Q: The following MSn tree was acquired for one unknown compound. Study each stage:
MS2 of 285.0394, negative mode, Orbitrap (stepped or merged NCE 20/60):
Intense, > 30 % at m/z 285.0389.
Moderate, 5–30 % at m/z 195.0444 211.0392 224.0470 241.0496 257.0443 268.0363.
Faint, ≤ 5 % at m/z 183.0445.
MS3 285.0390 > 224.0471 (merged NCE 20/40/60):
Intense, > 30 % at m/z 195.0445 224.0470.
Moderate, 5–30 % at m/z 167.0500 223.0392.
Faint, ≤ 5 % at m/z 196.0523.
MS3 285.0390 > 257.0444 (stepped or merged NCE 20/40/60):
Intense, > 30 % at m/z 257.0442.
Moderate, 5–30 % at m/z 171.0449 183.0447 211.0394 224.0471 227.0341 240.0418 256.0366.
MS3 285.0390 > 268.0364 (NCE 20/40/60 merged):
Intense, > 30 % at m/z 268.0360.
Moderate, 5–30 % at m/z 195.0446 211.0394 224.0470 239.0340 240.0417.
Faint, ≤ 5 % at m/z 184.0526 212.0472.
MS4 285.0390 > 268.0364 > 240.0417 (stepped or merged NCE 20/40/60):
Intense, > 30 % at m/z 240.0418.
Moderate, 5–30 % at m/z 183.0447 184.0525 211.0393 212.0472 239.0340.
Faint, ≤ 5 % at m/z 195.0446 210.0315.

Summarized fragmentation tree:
C15H9O6- -(CHO3)-> C14H8O3-
C15H9O6- -(CO)-> C14H9O5-
C15H9O6- -(HO)-> C15H8O5- -(CO)-> C14H8O4-
Which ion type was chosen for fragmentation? [M-H]-
Empirical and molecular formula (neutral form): C15H10O6
Which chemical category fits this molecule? Anthraquinones
Which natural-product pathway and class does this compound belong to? Polyketides > Polycyclic aromatic polyketides
What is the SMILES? O=C1c2cc(O)cc(O)c2C(=O)c2c(O)cc(CO)cc21
Known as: Citreorosein
List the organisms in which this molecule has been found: Hamigera avellanea, Rumex nepalensis and others
